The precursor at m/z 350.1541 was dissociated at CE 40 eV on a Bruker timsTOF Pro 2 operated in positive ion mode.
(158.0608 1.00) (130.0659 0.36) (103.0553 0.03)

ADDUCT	[M+H]+
NEUTRAL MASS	349.1460
CANDIDATE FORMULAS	C17H23N3O3S (+2.3 ppm), C20H19F4N (+4.2 ppm), C14H21F2N3O5 (+5.4 ppm); 60 CHNOPSFCl formulas within 10 ppm
FORMULA	C17H23N3O3S
SMILES	Cn1ccc2c(C(=O)NCC3CCN(S(C)(=O)=O)CC3)cccc21
NAME	N-[(1-methanesulfonylpiperidin-4-yl)methyl]-1-methyl-1H-indole-4-carboxamide
